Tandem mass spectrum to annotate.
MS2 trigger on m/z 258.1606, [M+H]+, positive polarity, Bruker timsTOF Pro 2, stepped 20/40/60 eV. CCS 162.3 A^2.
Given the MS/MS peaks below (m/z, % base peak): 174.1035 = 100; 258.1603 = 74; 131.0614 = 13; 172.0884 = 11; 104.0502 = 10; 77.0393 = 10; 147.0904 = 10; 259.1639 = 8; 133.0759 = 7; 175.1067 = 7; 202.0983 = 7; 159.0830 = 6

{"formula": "C15H19N3O", "smiles": "Cc1cc(C)c(C#N)c(N2CCOC(C3CC3)C2)n1"}
